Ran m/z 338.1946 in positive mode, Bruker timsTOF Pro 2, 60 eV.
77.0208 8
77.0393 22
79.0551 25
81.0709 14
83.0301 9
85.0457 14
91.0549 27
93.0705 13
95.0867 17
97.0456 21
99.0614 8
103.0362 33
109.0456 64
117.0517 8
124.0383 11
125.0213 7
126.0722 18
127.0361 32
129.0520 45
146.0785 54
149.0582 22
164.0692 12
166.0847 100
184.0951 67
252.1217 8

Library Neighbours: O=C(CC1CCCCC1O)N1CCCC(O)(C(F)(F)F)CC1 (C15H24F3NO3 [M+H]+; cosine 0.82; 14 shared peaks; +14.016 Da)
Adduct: [M+H]+
Neutral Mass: 337.1865
Formula: C16H26F3NO3
Rdbe: 3
Groups: amide, alcohol, trifluoromethyl
Smiles: O=C(CCCC1CCOCC1)N1CCCC(O)(C(F)(F)F)CC1
